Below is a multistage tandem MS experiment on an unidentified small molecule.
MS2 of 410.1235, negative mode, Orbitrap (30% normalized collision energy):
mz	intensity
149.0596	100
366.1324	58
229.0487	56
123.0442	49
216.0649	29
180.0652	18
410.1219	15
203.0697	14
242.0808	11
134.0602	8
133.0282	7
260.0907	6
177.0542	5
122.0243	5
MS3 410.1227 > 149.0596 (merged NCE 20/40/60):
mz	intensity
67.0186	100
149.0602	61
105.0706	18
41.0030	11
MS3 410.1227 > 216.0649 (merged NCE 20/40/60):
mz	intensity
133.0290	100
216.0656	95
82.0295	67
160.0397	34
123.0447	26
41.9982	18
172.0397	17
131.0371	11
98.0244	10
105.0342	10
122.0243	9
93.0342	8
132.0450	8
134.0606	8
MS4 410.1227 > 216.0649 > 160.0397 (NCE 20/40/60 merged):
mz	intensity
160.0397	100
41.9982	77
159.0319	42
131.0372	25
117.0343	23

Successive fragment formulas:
C22H20NO7- -(C13H11NO5)-> C9H9O2-
- Adduct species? [M-H]-
- Which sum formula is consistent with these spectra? C22H21NO7
- What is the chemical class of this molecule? Amino acids, peptides, and analogues
- Putative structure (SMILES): c1cc(O)ccc1CC(NC(=O)Cc1c(C)c2c(O)cc(C)cc2oc1=O)C(=O)O
- Proposed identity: EiM07-29502
